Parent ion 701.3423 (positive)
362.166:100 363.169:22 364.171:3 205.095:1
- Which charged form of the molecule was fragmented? [2M+Na]+
- Give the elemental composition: C17H23F2N3O2
- Identify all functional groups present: amide, urea, benzene ring, aryl fluoride
- In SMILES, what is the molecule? O=C(CCNC(=O)NCCc1cc(F)cc(F)c1)NC1CCCC1
- Instrument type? Bruker timsTOF Pro 2
- CE: 20/40/60 eV combined
- CCS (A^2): 259.3
